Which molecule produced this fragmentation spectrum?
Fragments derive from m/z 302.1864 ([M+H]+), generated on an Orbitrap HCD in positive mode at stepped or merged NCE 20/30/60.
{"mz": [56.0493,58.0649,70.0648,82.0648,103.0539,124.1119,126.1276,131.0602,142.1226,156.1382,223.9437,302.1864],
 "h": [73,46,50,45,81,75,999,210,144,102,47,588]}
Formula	C17H23N3O2
Smiles	CCC1(CO)CCN(C(=O)Cn2cc3ccccc3n2)CC1
